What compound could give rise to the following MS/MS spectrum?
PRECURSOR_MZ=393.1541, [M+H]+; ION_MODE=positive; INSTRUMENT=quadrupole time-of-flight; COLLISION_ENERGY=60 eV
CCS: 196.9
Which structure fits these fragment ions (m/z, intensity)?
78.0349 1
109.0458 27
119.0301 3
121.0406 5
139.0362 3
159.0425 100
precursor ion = C19H20F3N4O2+
formula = C19H19F3N4O2
groups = amide; tertiary amine; benzene ring; pyridine; pyrrolidine; trifluoromethyl
smiles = C1(NC(=O)c2ccc(C(N)=O)cn2)CCN(Cc2ccc(C(F)(F)F)cc2)C1
